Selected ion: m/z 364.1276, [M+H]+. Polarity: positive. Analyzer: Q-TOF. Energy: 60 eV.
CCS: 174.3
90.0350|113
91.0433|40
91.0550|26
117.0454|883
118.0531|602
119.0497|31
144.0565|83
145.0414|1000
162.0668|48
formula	C18H16F3N3O2
smiles	O=C(NCc1ccc(COCC(F)(F)F)cc1)c1ccc2[nH]cnc2c1
